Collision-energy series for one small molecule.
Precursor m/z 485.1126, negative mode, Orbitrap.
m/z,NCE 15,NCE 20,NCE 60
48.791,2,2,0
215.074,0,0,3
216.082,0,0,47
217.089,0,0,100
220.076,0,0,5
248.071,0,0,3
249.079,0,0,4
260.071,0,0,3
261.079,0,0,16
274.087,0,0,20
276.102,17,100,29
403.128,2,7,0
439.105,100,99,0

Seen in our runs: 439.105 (C23H20ClN2O5-) tops the low-energy scan, 217.089 (C16H11N-) tops the high-energy scan.
Question: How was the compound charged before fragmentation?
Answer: [M+HCOO]-
Question: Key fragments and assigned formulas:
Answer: 439.105 C23H20ClN2O5-; 274.087 C18H12NO2-; 261.079 C14H14ClN2O-; 217.089 C16H11N-; 216.082 C16H10N-
Question: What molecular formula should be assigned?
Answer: C23H21ClN2O5
Question: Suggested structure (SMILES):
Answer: COC(=O)c1ccc(C2c3[nH]c4ccccc4c3CC(C(=O)OC)N2C(=O)CCl)cc1
Question: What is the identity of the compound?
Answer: RSL3
